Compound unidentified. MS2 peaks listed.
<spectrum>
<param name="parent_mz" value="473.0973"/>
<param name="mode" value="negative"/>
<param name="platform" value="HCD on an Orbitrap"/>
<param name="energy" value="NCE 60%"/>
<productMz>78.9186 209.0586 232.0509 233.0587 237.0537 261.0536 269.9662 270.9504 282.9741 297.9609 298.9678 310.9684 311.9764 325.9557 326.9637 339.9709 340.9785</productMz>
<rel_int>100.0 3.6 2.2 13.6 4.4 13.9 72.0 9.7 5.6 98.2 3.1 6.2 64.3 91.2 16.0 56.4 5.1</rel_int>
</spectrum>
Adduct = [M-H]-
Formula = C22H24BrFN4O2
Class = Diazanaphthalenes / Benzodiazines
Name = Vandetanib
Smiles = Fc1cc(Br)ccc1Nc1ncnc2cc(OCC3CCN(C)CC3)c(OC)cc12
